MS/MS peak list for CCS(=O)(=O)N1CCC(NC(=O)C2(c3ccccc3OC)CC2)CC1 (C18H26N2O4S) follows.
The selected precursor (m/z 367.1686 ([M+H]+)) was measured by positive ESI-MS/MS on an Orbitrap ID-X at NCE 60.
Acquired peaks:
S, >30%: 91.054 [C7H7+]. M, 5-30%: 147.080 [C10H11O+] 132.057 [C9H8O+] 119.085 [C9H11+] 117.070 [C9H9+] 107.049 [C7H7O+]. W, <5%: 129.070 [C10H9+] 115.054 [C9H7+] 84.081 [C5H10N+].
